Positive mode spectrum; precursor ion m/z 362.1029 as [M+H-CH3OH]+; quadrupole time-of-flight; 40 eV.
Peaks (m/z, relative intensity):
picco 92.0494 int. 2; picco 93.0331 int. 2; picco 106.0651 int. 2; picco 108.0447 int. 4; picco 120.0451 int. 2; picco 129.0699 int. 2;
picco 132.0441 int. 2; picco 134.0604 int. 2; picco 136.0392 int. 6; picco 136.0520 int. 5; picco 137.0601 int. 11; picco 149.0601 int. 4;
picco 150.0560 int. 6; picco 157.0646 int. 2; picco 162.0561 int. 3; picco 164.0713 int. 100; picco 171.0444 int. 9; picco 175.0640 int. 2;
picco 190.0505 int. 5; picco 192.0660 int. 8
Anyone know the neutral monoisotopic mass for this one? 393.1212
Formula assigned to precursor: C21H16NO5+
Which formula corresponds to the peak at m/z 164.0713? C9H10NO2+
Which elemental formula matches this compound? C22H19NO6
Output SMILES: COC(=O)c1ccc2ccccc2c1OCC(=O)Nc1ccc2c(c1)OCCO2
